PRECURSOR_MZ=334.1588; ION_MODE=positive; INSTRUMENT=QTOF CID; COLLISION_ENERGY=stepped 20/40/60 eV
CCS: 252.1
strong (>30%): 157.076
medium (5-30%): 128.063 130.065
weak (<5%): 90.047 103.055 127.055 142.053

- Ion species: [M+H]+
- What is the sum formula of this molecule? C17H23N3O2S
- Structure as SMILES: CC(C(=O)NC(C)(C)C)S(=O)Cc1ccc(-n2cccn2)cc1
